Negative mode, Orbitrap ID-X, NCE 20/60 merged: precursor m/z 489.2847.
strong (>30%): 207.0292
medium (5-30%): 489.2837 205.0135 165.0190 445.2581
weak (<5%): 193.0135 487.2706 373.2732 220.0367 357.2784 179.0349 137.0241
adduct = [M-H]-
neutral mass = 490.2931
formula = C28H42O7
groups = aldehyde; phenol; alcohol; benzene ring
smiles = O=Cc1c(O)c(C=O)c(O)c(C(CC(C)C)C2CCC(C)(O)C3CC(C(C)(C)O)CCC23C)c1O
name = Macrocarpal J
